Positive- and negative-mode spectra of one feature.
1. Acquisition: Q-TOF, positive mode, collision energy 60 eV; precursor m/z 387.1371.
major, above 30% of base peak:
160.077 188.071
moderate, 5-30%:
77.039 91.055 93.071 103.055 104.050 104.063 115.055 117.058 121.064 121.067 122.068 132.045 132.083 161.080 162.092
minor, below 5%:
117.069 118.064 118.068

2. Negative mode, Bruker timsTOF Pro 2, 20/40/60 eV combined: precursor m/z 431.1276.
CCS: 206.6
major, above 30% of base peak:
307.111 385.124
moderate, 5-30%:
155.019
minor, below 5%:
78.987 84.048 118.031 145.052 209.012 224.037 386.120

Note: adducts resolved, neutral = 386.1298 from 387.1371 as [M+H]+; 386.1294 from 431.1276 as [M+HCOO]-.
Q: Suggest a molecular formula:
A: C20H22N2O4S
Q: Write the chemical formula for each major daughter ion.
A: from the [M+HCOO]- precursor, 385.124 C20H21N2O4S-; 155.019 C7H7O2S-
Q: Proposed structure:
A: CC(NC(=O)c1cccc(N2CCCC2=O)c1)c1ccc(S(C)(=O)=O)cc1
